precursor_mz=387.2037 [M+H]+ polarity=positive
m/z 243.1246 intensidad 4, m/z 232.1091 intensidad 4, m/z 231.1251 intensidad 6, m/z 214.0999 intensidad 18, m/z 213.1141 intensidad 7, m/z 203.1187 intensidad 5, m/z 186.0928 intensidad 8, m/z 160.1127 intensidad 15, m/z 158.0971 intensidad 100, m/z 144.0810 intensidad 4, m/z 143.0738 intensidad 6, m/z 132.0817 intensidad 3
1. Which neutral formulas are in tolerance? C11H28FN8O4P (+2.3 ppm), C20H26N4O4 (+2.6 ppm), C13H23FN10O3 (+6.6 ppm); 75 CHNOPSFCl formulas within 10 ppm
2. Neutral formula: C20H26N4O4
3. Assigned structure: Cc1ccc(-n2nnc(CC(=O)N(CCC(=O)O)C3CCOCC3)c2C)cc1
4. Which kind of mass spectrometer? Bruker timsTOF Pro 2
5. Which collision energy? 40 eV
6. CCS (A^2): 197.8
